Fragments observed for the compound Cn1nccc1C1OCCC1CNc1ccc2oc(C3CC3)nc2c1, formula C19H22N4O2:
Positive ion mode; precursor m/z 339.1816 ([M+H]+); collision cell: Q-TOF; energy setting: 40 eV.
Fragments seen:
Mz 187.088 Int 100
Mz 153.103 Int 30
Mz 137.071 Int 3
Mz 135.092 Int 2
Mz 123.092 Int 6
Mz 122.084 Int 2
Mz 120.045 Int 8
